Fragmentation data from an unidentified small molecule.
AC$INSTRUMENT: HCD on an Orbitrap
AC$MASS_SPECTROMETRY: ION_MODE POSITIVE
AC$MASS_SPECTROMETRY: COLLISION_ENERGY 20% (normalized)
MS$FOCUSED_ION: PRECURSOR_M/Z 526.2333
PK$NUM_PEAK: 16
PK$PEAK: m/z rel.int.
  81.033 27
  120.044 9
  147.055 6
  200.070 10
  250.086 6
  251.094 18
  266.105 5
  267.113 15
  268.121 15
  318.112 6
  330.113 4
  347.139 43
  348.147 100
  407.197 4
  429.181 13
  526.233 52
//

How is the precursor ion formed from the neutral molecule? [M+H]+. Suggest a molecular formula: C31H31N3O5. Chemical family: Benzodiazines. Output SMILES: COc1ccc(C2Nc3ccccc3C(=O)N2Cc2ccco2)cc1COc1c(C)cc(NC(C)=O)cc1C.
